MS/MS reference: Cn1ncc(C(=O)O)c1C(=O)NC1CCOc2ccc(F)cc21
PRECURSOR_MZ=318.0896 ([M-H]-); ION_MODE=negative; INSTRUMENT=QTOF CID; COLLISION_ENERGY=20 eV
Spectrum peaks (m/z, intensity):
strong (>30%): 246.069 [C12H9FN3O2-] 274.100 [C14H13FN3O2-] 318.090 [C15H13FN3O4-]
medium (5-30%): 111.026 [C6H4FO-] 192.046 [C10H7FNO2-]
weak (<5%): 124.051 [C5H6N3O-] 164.051 [C9H7FNO-]
Ion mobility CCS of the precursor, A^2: 170.7
